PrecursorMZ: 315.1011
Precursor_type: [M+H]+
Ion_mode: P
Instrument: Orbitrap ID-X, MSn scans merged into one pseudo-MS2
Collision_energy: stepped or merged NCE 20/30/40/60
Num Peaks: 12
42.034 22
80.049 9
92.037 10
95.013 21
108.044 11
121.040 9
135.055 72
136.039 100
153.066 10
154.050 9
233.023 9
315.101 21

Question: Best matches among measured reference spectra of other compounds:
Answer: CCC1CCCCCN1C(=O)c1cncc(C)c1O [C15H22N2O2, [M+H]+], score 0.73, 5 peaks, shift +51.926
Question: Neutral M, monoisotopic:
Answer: 314.0936
Question: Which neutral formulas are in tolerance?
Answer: C13H18N2O5S (+0.6 ppm), C13H24ClFOS2 (-0.9 ppm), C16H15ClN4O (+1.2 ppm), C8H13F3N6O4 (-3.9 ppm), C14H20ClN2O2P (-4.0 ppm); 31 CHNOPSFCl formulas within 5 ppm
Question: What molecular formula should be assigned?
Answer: C13H18N2O5S
Question: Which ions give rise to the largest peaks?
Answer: 136.039 C7H6NO2+; 135.055 C7H7N2O+; 108.044 C6H6NO+
Question: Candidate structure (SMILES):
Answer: Cn1cc(C(=O)NS(=O)(=O)CC2CCCCO2)ccc1=O
Question: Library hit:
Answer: 1-methyl-N-[(oxan-2-yl)methanesulfonyl]-6-oxo-1,6-dihydropyridine-3-carboxamide
